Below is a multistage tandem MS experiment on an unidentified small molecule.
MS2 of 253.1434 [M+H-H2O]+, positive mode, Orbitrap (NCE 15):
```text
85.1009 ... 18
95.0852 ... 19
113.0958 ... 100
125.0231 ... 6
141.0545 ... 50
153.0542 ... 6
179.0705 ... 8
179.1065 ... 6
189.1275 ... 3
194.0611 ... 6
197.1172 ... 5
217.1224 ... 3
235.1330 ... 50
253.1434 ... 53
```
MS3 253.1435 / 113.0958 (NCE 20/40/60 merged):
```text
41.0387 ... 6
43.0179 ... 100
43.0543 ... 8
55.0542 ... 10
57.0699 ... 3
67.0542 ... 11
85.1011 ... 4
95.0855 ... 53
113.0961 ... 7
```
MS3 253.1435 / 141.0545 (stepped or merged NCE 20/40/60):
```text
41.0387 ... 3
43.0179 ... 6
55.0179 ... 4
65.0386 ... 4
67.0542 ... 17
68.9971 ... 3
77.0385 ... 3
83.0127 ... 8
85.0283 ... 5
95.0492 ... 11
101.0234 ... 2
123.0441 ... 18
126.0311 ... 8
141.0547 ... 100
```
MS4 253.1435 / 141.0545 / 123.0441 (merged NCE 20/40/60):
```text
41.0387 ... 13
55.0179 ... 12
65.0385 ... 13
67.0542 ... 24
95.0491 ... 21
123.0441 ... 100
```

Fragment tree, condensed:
C14H21O4+, minus C7H8O3 gives C7H13O+
C14H21O4+, minus C7H12O gives C7H9O3+, minus H2O gives C7H7O2+
- Determine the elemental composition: C14H22O5
- Give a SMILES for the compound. Cc1c(O)cc(CC(O)C(C)C(O)C(C)C)oc1=O
